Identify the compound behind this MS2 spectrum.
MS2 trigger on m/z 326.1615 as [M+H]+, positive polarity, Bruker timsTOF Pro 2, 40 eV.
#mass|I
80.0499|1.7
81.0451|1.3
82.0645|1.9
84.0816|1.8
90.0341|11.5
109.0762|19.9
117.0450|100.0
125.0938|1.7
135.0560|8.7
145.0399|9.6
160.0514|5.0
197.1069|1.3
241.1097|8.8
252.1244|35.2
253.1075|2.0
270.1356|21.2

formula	C17H19N5O2
smiles	c1cc(C(=O)N2CCCC(c3noc(CC)n3)C2)nc(C)c1C#N
name	6-[3-(5-ethyl-1,2,4-oxadiazol-3-yl)piperidine-1-carbonyl]-2-methylpyridine-3-carbonitrile
